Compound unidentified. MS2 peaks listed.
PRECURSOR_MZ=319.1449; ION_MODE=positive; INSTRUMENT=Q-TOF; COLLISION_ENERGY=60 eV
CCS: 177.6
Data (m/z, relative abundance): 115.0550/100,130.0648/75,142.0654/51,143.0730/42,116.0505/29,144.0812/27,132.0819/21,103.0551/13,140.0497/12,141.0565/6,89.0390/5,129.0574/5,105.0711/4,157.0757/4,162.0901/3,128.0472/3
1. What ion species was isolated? [M+H]+
2. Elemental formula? C20H18N2O2
3. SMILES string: O=C(O)C1Cc2ccccc2CN1Cc1cncc2ccccc12
